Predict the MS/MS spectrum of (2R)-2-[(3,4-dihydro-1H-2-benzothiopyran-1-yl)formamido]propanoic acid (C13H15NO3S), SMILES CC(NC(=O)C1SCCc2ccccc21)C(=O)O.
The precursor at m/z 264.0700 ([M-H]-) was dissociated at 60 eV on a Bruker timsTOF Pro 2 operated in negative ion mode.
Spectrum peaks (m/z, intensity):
{88.040, 100} C3H6NO2-
{115.055, 20} C9H7-
{143.050, 40} C10H7O-
{147.027, 6} C9H7S-
{149.043, 2} C9H9S-
